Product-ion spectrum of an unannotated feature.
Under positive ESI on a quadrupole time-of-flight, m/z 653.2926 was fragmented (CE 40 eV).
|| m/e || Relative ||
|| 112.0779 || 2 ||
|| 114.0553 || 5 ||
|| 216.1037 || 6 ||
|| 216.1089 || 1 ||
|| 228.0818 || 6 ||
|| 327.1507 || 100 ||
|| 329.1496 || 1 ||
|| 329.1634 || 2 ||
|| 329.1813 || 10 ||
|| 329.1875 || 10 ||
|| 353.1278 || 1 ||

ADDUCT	[2M+H]+
NEUTRAL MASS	326.1431
FRAGMENTS	327.1507 C19H20FN2O2+; 228.0818 C14H11FNO+
FORMULA	C19H19FN2O2
GROUPS	amide; lactam; benzene ring; aryl fluoride
SMILES	O=C(Nc1ccc(F)cc1)c1ccc(CN2CCCCC2=O)cc1
